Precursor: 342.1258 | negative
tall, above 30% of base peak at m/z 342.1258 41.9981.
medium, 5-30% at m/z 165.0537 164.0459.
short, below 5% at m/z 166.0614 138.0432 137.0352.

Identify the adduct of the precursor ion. [M-H]-. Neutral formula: C18H18FN3O3. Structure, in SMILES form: O=C(C(c1ccc(F)cc1)C1CC1)N1CCc2c([nH]c(=O)[nH]c2=O)C1. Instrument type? Orbitrap ID-X. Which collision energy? NCE 20/45/60 merged.
